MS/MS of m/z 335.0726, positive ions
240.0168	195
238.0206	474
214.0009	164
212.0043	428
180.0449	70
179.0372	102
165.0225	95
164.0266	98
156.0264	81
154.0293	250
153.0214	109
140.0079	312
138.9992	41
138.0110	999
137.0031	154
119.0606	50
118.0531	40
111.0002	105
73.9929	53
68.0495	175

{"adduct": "[M+H]+", "formula": "C15H15ClN4OS", "smiles": "CCn1c(SCc2conc2C)nnc1-c1cccc(Cl)c1", "name": "3-(3-chlorophenyl)-4-ethyl-5-{[(3-methyl-1,2-oxazol-4-yl)methyl]sulfanyl}-4H-1,2,4-triazole", "instrument": "Bruker timsTOF Pro 2", "collision_energy": "60 eV", "ccs": "178.2"}
